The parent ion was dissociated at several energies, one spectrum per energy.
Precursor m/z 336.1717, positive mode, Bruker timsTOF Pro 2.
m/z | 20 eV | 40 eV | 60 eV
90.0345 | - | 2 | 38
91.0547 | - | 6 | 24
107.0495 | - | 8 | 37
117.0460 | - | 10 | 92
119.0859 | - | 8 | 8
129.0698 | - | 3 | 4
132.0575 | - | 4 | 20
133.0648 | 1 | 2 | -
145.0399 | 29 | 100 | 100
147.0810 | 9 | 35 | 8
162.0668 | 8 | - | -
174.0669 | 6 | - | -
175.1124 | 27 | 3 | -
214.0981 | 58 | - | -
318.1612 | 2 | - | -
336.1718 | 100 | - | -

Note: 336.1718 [C20H22N3O2+] is the top peak at low CE, replaced by 145.0399 [C8H5N2O+] once the energy is high.
adduct: [M+H]+
fragments: 214.0981 C12H12N3O+, 175.1124 C12H15O+, 147.0810 C10H11O+, 145.0399 C8H5N2O+, 132.0575 C7H6N3+, 117.0460 C7H5N2+, 107.0495 C7H7O+, 91.0547 C7H7+
formula: C20H21N3O2
smiles: CCOc1ccc(C2CCCN2C(=O)c2cn3ccccc3n2)cc1
name: 2-(4-ethoxyphenyl)-1-{imidazo[1,2-a]pyridine-2-carbonyl}pyrrolidine
